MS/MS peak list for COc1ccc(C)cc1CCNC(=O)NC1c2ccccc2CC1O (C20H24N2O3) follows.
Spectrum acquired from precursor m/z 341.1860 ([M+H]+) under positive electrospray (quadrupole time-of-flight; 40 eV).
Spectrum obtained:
{"peakList": {"79.054": [2.6, "C6H7+"], "91.054": [7.9, "C7H7+"], "103.054": [2.3, "C8H7+"], "105.070": [16.4, "C8H9+"], "115.054": [5.9, "C9H7+"], "117.070": [3.9, "C9H9+"], "119.086": [14.2, "C9H11+"], "133.065": [100.0, "C9H9O+"], "149.097": [76.7, "C10H13O+"], "192.102": [3.8, "C11H14NO2+"]}}
